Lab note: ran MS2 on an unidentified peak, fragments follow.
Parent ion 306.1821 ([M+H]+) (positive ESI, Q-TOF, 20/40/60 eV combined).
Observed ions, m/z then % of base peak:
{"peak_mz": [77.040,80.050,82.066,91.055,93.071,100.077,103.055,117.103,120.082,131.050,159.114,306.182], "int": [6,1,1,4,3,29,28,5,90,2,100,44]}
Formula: C16H23N3O3
Groups: amide; primary amine; benzene ring; morpholine
Smiles: CC(=O)NCC1CN(C(=O)C(N)Cc2ccccc2)CCO1
